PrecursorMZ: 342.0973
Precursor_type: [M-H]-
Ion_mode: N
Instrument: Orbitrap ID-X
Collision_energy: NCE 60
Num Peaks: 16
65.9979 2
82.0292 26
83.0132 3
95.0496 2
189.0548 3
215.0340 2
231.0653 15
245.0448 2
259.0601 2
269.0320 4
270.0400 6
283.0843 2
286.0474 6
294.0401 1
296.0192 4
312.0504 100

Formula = C18H17NO6
Smiles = CC(=O)c1c(O)c(C)c(O)c2c1OC1=CC(=O)C(=C(C)N)C(=O)C12C
Name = Usenamine A
